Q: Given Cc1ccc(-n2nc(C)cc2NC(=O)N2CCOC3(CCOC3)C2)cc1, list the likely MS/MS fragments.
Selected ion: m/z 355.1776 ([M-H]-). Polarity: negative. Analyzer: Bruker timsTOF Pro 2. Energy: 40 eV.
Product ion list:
85.028 (rel. int. 100) C4H5O2-;
186.104 (rel. int. 78) C11H12N3-;
212.082 (rel. int. 41) C12H10N3O-;
82.065 (rel. int. 17) C5H8N-;
355.178 (rel. int. 13) C19H23N4O3-;
185.073 (rel. int. 7) C11H9N2O-;
197.059 (rel. int. 5);
269.141 (rel. int. 4) C15H17N4O-;
124.077 (rel. int. 3) C7H10NO-;
142.088 (rel. int. 2) C7H12NO2-
